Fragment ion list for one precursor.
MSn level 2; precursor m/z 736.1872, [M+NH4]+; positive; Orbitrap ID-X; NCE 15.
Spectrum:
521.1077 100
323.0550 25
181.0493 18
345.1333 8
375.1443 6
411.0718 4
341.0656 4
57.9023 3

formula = C36H30O16
smiles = c1(CC(OC(=O)C=Cc2ccc(O)c3c2C(C(=O)OC(Cc2ccc(O)c(O)c2)C(=O)O)C(c2ccc(O)c(O)c2)O3)C(=O)O)ccc(O)c(O)c1
name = Salvianolic acid B
